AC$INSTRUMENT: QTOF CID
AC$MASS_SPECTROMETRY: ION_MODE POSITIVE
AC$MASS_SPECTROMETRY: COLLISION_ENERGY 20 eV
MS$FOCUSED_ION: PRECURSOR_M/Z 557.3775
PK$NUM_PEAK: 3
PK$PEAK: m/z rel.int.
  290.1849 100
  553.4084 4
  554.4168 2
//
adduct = [2M+Na]+
formula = C14H25N3O2
